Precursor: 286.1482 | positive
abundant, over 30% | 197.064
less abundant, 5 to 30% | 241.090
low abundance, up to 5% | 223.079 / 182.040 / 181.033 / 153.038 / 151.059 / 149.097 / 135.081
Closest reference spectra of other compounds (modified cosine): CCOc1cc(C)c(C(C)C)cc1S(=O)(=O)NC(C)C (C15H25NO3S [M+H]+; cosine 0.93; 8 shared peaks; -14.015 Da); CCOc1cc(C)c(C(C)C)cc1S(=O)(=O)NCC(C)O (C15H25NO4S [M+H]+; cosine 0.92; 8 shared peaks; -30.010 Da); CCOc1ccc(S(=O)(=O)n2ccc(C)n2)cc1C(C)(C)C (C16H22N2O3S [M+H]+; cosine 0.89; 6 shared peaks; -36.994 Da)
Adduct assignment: [M+H]+
Formula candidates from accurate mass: C12H17F2N5O (+2.8 ppm), C10H22F2N3O2P (-3.0 ppm), C14H23NO3S (+3.7 ppm), C10H23NO8 (-5.1 ppm); 19 CHNOPSFCl formulas within 10 ppm
Anyone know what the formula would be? C14H23NO3S
Note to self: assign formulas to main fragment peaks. 241.090 C12H17O3S+; 223.079 C12H15O2S+; 197.064 C10H13O2S+; 153.038 C8H9OS+
Assigned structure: CCNS(=O)(=O)c1cc(C(C)C)c(C)cc1OCC
Instrument: Bruker timsTOF Pro 2
Collision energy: 20 eV
CCS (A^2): 241.7
